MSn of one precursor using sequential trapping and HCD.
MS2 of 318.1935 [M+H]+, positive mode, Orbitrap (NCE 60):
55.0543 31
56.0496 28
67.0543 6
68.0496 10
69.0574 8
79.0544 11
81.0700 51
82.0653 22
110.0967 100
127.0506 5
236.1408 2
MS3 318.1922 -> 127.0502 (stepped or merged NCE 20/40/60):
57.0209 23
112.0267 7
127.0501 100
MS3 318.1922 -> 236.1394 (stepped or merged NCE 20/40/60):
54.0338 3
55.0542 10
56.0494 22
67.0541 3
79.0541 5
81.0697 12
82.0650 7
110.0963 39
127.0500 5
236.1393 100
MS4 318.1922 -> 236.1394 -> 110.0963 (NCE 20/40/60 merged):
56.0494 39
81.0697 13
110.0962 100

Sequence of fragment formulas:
C16H24N5O2+ -(C11H17N3)-> C5H7N2O2+
C16H24N5O2+ -(C4H6N2)-> C12H18N3O2+ -(C5H6N2O2)-> C7H12N+
formula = C16H23N5O2
smiles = COc1cnc(OC2CCN(CCn3cc(C)cn3)CC2)nc1
